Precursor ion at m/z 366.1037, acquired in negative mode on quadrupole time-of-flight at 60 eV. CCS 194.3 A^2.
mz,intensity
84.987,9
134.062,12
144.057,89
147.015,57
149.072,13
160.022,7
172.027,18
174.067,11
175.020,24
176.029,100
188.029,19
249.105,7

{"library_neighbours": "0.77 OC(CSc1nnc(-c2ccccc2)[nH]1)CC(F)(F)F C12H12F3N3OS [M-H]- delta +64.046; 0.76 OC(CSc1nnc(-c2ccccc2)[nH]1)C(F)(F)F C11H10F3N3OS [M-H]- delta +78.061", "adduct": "[M-H]-", "formula": "C18H17N5O2S", "groups": "amide, thioether, benzene ring", "smiles": "CC(=O)Nc1ccc(NC(=O)CSc2nnc(-c3ccccc3)[nH]2)cc1"}
